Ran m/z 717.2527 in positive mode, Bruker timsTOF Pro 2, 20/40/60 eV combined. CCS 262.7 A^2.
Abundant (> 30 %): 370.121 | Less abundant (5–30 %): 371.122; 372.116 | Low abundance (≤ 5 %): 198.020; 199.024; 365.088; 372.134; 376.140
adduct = [2M+Na]+
formula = C17H21N3O3S
smiles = N#CC1CN(C(=O)NCC2CCCS2(=O)=O)CC1c1ccccc1
name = (3S,4R)-3-cyano-N-[(1,1-dioxo-1lambda6-thiolan-2-yl)methyl]-4-phenylpyrrolidine-1-carboxamide
